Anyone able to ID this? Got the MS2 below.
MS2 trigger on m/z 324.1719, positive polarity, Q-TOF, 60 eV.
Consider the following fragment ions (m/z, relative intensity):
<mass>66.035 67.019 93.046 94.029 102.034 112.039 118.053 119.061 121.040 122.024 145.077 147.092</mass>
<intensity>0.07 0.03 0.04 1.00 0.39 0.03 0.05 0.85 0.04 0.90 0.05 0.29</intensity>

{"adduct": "[M+H]+", "formula": "C19H21N3O2", "smiles": "C#Cc1ccnc(N(CC)C(=O)c2cccnc2OCC(C)C)c1", "name": "N-ethyl-N-(4-ethynylpyridin-2-yl)-2-(2-methylpropoxy)pyridine-3-carboxamide"}
